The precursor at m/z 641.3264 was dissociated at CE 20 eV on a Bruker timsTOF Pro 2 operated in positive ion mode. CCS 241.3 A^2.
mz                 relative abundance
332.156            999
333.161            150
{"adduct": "[2M+Na]+", "neutral_mass": "309.1689", "formula": "C15H23N3O4"}
